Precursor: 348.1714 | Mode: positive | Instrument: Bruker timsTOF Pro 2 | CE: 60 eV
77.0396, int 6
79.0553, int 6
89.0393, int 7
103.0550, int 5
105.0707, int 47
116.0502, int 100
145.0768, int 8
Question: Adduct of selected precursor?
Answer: [M+H]+
Question: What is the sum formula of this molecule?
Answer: C21H21N3O2
Question: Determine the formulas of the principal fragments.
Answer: 145.0768 C9H9N2+, 116.0502 C8H6N+, 105.0707 C8H9+, 103.0550 C8H7+, 89.0393 C7H5+, 79.0553 C6H7+, 77.0396 C6H5+
Question: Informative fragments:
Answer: 77.0396 = phenyl
Question: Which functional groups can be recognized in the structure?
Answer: amide, lactam, nitrile, benzene ring
Question: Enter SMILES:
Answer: O=C1C(NC(=O)Cc2ccccc2C)CCN1Cc1ccc(C#N)cc1
